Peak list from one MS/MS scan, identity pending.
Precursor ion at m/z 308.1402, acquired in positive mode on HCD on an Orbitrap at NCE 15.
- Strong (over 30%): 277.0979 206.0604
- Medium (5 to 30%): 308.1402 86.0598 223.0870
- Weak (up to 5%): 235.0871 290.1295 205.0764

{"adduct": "[M+H]+", "neutral_mass": "307.1321", "precursor_ion": "C18H18N3O2+", "fragments": "277.0979 C17H13N2O2+, 206.0604 C14H8NO+, 86.0598 C4H8NO+", "neutral_losses": "CH5N (methylamine) to 277.0979", "formula": "C18H17N3O2", "rdbe": "12", "groups": "amide; nitrile; benzene ring", "smiles": "CNC(=O)CCNC(=O)c1ccccc1-c1ccccc1C#N"}
